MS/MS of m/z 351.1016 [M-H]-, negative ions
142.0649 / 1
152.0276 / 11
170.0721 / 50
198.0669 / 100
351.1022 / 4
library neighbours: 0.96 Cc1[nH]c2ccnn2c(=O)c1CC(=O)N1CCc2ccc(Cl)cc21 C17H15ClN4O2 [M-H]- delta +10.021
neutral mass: 352.1091
candidate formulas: C19H17ClN4O (-0.6 ppm), C11H19Cl2FN8 (-1.4 ppm), C12H23ClF2O7 (-3.3 ppm), C10H18FN6O5P (+8.1 ppm); 99 CHNOPSFCl formulas within 10 ppm
formula: C19H17ClN4O
fragments: 198.0669 C11H8N3O-; 170.0721 C10H8N3-; 152.0276 C8H7ClN-
groups: amide; benzene ring; aryl chloride
smiles: Cn1c(CC(=O)N2CCc3ccc(Cl)cc32)nnc1-c1ccccc1
instrument: Bruker timsTOF Pro 2
collision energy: 20/40/60 eV combined
ccs: 190.3
